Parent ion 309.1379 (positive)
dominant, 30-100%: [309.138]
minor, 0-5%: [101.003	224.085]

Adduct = [M+H]+
Formula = C14H20N4O2S
Precursor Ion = C14H21N4O2S+
Fragments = 224.085 C10H14N3OS+
Smiles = CSc1nc(C)cc(N2CCOC(C(=O)NC3CC3)C2)n1
Name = N-cyclopropyl-4-[6-methyl-2-(methylsulfanyl)pyrimidin-4-yl]morpholine-2-carboxamide
Instrument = Orbitrap ID-X
Collision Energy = NCE 20
